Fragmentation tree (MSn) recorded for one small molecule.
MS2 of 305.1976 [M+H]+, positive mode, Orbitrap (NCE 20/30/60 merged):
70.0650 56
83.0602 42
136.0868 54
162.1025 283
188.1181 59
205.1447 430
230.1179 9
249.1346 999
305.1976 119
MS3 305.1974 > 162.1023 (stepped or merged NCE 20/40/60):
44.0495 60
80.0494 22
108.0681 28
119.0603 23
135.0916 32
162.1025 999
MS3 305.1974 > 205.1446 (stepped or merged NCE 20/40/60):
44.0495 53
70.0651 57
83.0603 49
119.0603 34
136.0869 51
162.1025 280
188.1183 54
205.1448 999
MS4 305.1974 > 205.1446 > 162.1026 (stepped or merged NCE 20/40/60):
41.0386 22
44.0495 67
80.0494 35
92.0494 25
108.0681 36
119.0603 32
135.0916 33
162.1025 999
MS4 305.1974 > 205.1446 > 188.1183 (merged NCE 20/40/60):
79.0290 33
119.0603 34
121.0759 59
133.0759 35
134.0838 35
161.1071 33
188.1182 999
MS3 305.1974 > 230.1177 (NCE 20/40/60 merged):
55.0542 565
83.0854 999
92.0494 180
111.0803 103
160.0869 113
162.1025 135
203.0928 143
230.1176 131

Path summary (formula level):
C16H25N4O2+ -(C7H13NO2)-> C9H12N3+
C16H25N4O2+ -(C5H8O2)-> C11H17N4+ -(C2H5N)-> C9H12N3+
C16H25N4O2+ -(C5H8O2)-> C11H17N4+ -(H3N)-> C11H14N3+
MolecularFormula: C16H24N4O2. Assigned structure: C1(c2ccc(N3CCN(C(=O)OC(C)(C)C)CC3)nn2)CC1.
